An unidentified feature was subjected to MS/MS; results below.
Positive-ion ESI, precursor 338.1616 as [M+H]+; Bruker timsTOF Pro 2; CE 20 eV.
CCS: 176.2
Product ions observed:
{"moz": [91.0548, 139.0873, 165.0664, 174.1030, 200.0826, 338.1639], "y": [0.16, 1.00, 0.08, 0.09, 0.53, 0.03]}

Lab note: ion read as [M+H]+, so M = 338.1616 - 1.0073 = 337.1543 Da.
With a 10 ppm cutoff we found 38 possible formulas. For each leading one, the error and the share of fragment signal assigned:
C9H21FN9O2P +1.0 ppm, 100%
C18H19N5O2 +1.3 ppm, 100%
C15H20FN5O3 -2.1 ppm, 100%
C16H24N3O3P -3.6 ppm, 100%
C15H23N5O2S -8.7 ppm, 100%
Coverage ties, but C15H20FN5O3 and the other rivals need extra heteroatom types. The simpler C18H19N5O2 is right (+1.3 ppm; RDBE 12).
Product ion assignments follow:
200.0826 C11H10N3O+, loss of C7H10N2O
174.1030 C10H12N3+, loss of C8H8N2O2
165.0664 C8H9N2O2+, loss of C10H11N3
139.0873 C7H11N2O+, loss of C11H9N3O
91.0548 C7H7+, loss of C11H13N5O2; benzyl/tropylium
Fragment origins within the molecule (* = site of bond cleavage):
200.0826 *C(=O)Nc1ccn(Cc2ccccc2)n1
174.1030 *Nc1ccn(Cc2ccccc2)n1
165.0664 *C(=O)Nc1c(C)ccn(C)c1=O
139.0873 *Nc1c(C)ccn(C)c1=O
Answer: C18H19N5O2, Cc1ccn(C)c(=O)c1NC(=O)Nc1ccn(Cc2ccccc2)n1
